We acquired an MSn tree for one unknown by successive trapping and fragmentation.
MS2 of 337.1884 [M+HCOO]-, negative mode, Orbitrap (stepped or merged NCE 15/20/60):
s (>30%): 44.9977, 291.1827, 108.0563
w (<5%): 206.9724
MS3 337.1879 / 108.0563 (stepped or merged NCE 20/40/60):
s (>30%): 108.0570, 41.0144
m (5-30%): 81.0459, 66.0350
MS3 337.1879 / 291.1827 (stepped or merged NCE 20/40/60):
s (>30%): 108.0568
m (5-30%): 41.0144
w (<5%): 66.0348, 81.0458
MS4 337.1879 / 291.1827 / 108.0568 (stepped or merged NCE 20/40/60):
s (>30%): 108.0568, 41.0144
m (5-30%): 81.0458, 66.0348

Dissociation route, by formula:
C16H25N4O4-, minus C11H19NO4 gives C5H6N3-
C16H25N4O4-, minus CH2O2 gives C15H23N4O2-, minus C10H17NO2 gives C5H6N3-
formula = C15H24N4O2
smiles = CC(Cn1cc(C2CC2)nn1)NC(=O)C1(C)CCCOC1
